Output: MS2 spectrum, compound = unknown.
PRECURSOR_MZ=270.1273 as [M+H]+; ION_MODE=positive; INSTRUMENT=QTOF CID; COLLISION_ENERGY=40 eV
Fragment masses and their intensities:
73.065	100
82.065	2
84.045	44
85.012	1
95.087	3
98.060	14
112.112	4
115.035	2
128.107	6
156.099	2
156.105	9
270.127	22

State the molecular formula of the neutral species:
C12H19N3O2S
Which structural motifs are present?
amide; morpholine
Report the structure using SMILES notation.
CCc1nnsc1C(=O)N1CC(C)OC(C)(C)C1
